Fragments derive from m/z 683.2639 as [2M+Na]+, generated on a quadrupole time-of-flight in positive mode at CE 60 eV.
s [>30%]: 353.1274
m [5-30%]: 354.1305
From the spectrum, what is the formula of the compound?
C18H19FN2O3
Total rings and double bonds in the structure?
10
